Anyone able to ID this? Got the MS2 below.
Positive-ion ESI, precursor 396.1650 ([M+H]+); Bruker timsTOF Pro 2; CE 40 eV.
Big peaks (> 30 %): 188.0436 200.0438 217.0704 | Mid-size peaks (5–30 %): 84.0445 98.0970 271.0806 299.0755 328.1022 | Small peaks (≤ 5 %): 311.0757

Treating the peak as [M+H]+ leaves a neutral of 396.1650 - 1.0073 = 395.1577 Da.
formula_candidates=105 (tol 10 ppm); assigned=C18H20F3N5O2; error=+2.1 ppm; rdbe=10
Annotated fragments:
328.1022 C13H13F3N5O2+, loss of C5H8
299.0755 C12H10F3N4O2+, loss of C6H11N
271.0806 C11H10F3N4O+, loss of C7H11NO
217.0704 C8H8F3N4+, loss of C10H13NO2
200.0438 C8H5F3N3+, loss of C10H16N2O2
188.0436 C7H5F3N3+, loss of C11H16N2O2
98.0970 C6H12N+, loss of C12H9F3N4O2
The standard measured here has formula C18H20F3N5O2 and structure O=C(NCc1nnc2ccc(C(F)(F)F)cn12)C1CC(=O)N(C2CCCC2)C1.
